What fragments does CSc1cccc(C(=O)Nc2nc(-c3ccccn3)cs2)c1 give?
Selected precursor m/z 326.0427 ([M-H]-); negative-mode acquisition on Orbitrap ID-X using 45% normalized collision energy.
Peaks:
#M/Z,Rel. Int.,assignment
57.9751,0.08,
108.0033,0.12,C6H4S-
134.0063,0.11,C7H4NS-
175.0202,0.60,
176.0040,0.09,
177.0119,0.97,
179.9700,0.05,
191.0276,1.00,
202.0070,0.05,C9H4N3OS-
222.0045,0.07,
268.0125,0.08,
270.0045,0.06,
278.0384,0.26,C15H8N3OS-
299.0308,0.03,
311.0184,0.90,C15H9N3OS2-
326.0418,0.64,C16H12N3OS2-
